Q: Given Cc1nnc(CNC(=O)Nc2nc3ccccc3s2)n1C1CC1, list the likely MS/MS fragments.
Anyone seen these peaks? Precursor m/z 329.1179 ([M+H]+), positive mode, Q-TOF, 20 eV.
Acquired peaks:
mz,intensity
136.087,3
151.033,6
153.114,18
179.094,100
CCS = 178.9
